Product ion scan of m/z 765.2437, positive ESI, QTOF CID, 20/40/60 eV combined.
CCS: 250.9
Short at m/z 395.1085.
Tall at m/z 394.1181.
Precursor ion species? [2M+Na]+
Q: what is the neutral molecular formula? C19H18FN3O4
